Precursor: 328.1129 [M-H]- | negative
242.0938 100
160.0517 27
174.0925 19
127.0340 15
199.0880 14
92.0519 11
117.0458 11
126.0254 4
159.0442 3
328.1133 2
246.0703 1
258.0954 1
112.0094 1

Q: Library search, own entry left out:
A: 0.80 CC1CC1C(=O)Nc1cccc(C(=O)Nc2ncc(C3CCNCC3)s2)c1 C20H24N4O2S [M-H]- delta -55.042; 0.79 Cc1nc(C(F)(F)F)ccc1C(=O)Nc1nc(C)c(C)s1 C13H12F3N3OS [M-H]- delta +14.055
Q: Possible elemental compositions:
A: C17H19N3O2S (+1.2 ppm), C12H19F4N3OS (+5.1 ppm), C17H16FN3O3 (+7.9 ppm); 54 CHNOPSFCl formulas within 10 ppm
Q: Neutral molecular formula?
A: C17H19N3O2S
Q: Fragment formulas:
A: 199.0880 C12H11N2O-; 174.0925 C11H12NO-; 127.0340 C5H7N2S-; 117.0458 C7H5N2-; 92.0519 C6H6N-
Q: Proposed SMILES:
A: Cc1nc(NC(=O)c2ccc(NC(=O)C3CC3C)cc2)sc1C
Q: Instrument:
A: Bruker timsTOF Pro 2
Q: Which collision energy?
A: 40 eV
Q: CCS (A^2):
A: 191.2
